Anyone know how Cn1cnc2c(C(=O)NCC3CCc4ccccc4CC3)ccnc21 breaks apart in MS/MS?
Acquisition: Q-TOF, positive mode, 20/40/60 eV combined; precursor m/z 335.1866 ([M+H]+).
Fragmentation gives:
m/e int annotation
78.0339 0.022 C5H4N+
91.0290 0.053
91.0543 0.103 C7H7+
105.0447 0.059
105.0700 0.082 C8H9+
115.0543 0.141 C9H7+
117.0702 0.893 C9H9+
129.0697 0.025 C10H9+
131.0860 0.120 C10H11+
132.0559 0.691 C7H6N3+
159.0668 0.156 C8H7N4+
159.1176 0.295 C12H15+
160.0511 0.443 C8H6N3O+
177.0779 0.031 C8H9N4O+
335.1871 1.000 C20H23N4O+
